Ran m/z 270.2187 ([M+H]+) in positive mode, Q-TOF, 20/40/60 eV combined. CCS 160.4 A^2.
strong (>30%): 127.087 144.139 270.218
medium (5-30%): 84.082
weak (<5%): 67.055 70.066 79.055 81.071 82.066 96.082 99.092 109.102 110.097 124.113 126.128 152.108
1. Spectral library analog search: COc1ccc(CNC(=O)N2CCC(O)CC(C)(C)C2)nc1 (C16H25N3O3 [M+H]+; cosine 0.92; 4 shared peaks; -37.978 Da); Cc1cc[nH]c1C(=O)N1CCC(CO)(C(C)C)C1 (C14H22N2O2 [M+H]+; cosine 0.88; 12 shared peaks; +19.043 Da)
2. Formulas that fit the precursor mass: C14H27N3O2 (+4.1 ppm), C9H25F2N7 (-9.4 ppm), C7H24FN9O (+9.8 ppm)
3. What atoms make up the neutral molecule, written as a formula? C14H27N3O2
4. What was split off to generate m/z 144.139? C6H10N2O
5. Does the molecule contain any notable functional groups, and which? alcohol; secondary amine; urea; pyrrolidine
6. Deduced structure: O=C(NCC1CCCN1)N1CCCC(CCO)CC1
7. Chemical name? 4-(2-hydroxyethyl)-N-[(pyrrolidin-2-yl)methyl]azepane-1-carboxamide
